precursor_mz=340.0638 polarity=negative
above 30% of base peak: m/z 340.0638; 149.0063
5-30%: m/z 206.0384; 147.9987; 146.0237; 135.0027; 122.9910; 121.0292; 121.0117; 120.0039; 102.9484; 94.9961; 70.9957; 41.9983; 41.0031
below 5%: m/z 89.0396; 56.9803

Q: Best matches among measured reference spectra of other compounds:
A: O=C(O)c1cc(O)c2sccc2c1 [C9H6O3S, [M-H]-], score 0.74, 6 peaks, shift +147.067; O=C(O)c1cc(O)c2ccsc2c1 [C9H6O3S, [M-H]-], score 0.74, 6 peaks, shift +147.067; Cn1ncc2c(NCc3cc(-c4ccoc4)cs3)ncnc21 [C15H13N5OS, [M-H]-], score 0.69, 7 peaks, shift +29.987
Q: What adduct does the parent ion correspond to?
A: [M-H]-
Q: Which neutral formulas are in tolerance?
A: C19H8FN5O (-0.6 ppm), C10H16F5NO4S (-2.8 ppm), C18H15NO4S (-3.2 ppm); 46 CHNOPSFCl formulas within 5 ppm
Q: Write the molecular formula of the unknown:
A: C18H15NO4S
Q: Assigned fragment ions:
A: 149.0063 C8H5OS-, 147.9987 C8H4OS-, 122.9910 C6H3OS-, 121.0292 C7H5O2-, 121.0117 C7H5S-, 120.0039 C7H4S-, 41.9983 CNO-, 41.0031 C2HO-
Q: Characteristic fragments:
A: 41.9983 = cyanate
Q: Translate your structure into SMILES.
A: O=C(OC)c1ccc(C(=O)NCc2cc(-c3ccoc3)cs2)cc1
Q: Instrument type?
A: Orbitrap ID-X, MSn scans merged into one pseudo-MS2
Q: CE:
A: stepped or merged NCE 20/40/45/60
